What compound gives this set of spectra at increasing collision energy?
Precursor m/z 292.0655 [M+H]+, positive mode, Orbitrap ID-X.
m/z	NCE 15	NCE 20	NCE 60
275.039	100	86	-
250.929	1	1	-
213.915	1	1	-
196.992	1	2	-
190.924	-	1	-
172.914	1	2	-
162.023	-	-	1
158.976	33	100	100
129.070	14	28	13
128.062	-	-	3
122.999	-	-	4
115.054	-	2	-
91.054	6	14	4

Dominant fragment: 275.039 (C16H13Cl2+) at low energy, 158.976 (C7H5Cl2+) at high energy.
1. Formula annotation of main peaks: 275.039 C16H13Cl2+, 158.976 C7H5Cl2+, 129.070 C10H9+, 91.054 C7H7+
2. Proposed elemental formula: C16H15Cl2N
3. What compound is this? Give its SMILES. NC1CCC(c2ccc(Cl)c(Cl)c2)c2ccccc21
4. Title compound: Dasotraline
